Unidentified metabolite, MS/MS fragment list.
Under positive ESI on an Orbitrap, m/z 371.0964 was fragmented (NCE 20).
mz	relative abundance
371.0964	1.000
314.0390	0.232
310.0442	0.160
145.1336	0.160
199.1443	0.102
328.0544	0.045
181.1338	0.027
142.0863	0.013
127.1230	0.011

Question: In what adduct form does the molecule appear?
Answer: [M+H]+
Question: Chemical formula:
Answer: C16H23BrN2O3
Question: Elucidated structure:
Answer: c1cccc(Br)c1OCCC(=O)N1CCN(CCO)C(C)C1
